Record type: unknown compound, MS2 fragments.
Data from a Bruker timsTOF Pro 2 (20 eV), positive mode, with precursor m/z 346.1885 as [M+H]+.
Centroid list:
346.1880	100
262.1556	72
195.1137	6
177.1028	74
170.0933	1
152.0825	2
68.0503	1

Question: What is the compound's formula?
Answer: C17H23N5O3
Question: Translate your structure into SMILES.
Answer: Cc1noc(C2CC(O)CN2C(=O)c2cc(C3CCCCC3)n[nH]2)n1
